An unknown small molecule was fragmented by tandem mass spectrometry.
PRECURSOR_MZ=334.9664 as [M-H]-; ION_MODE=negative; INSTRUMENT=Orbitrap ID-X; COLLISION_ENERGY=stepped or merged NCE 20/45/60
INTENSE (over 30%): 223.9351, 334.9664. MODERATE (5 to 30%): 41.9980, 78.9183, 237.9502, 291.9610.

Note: [M-H]- assumed; M = 334.9664 + 1.0073 = 335.9737 Da.
Allowing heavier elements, C13H9BrN2O4 fits at -2.7 ppm (RDBE 10).
Given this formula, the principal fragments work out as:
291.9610 C12H7BrNO3-, loss of isocyanic acid (CHNO)
237.9502 C9H5BrNO2-, loss of C4H3NO2
223.9351 C8H3BrNO2-, loss of C5H5NO2
78.9183 Br-, loss of C13H8N2O4; bromide
41.9980 CNO-, loss of C12H8BrNO3; cyanate
Cleaved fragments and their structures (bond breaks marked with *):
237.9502 *C(*)N1C(=O)c2ccc(Br)cc2C1=O
223.9351 *N1C(=O)c2ccc(Br)cc2C1=O
Top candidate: 5-bromo-2-(2,6-dioxopiperidin-3-yl)isoindoline-1,3-dione, C13H9BrN2O4, SMILES O=C1CCC(N2C(=O)c3ccc(Br)cc3C2=O)C(=O)N1
